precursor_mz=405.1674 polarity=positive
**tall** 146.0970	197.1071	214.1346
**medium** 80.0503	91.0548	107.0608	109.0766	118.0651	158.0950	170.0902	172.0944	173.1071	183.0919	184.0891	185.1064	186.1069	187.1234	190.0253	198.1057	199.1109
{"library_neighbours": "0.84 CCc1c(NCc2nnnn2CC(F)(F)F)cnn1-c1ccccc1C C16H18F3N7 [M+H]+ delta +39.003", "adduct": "[M+H]+", "formula": "C21H20N6O3", "smiles": "CCc1c(NCc2nc(-c3ccc([N+](=O)[O-])cc3)no2)cnn1-c1ccccc1C", "instrument": "Bruker timsTOF Pro 2", "collision_energy": "40 eV", "ccs": "203.6"}
